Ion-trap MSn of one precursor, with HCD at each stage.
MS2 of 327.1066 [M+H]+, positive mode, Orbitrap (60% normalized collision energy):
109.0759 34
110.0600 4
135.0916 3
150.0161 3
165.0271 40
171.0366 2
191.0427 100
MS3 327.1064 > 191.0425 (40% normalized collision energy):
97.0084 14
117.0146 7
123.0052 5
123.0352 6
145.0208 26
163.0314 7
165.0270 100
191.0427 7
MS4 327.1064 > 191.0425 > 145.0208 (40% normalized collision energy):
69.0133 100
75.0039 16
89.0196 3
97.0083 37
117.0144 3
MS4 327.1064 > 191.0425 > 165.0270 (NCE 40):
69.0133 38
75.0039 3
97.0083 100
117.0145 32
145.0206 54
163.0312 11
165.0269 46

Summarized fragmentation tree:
C14H14F3N4O2+ -(C7H8N2O)-> C7H6F3N2O+ -(C2H3F)-> C5H3F2N2O+
C14H14F3N4O2+ -(C7H8N2O)-> C7H6F3N2O+ -(C2H2)-> C5H4F3N2O+
1. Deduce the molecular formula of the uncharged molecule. C14H13F3N4O2
2. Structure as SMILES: Cc1ccc(NC(=O)C(C)n2nc(C(F)(F)F)ccc2=O)nc1
